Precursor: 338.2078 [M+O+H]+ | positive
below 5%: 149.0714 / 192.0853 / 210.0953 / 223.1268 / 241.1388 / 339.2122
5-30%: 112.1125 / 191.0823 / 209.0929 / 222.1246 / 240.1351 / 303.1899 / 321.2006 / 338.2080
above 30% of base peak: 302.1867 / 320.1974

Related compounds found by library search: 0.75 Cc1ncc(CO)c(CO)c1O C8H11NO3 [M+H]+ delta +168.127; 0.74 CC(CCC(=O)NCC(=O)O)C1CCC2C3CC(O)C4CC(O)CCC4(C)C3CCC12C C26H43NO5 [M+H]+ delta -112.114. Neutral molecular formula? C17H27N3O3. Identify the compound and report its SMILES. CC1Cc2c(C(=O)N(C)CC3(O)CCCC3)nn(C)c2C(C)O1. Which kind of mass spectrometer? Bruker timsTOF Pro 2. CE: 20 eV. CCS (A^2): 182.0.
